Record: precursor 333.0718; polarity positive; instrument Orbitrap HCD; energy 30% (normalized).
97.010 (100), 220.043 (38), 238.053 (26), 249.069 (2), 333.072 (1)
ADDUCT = [M+H]+
NEUTRAL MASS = 332.0653
FORMULA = C16H16N2O2S2
FRAGMENTS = 220.043 C11H10NO2S+; 97.010 C5H5S+
SMILES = CCn1ccc2sc(C)c(C(=O)NCc3cccs3)c2c1=O
NAME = 5-ETHYL-2-METHYL-4-OXO-N-[(THIOPHEN-2-YL)METHYL]-4H,5H-THIENO[3,2-C]PYRIDINE-3-CARBOXAMIDE
